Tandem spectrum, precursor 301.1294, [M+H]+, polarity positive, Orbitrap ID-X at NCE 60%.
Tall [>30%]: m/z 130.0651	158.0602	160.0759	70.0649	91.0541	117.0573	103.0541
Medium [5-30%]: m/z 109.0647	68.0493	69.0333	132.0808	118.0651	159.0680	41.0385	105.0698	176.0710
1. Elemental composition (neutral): C15H16N4O3
2. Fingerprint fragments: 70.0649 = pyrrolinium (proline/pyrrolidine immonium)
3. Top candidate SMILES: Cc1cccc(-n2cc(C(=O)N3CCC(C(=O)O)C3)nn2)c1
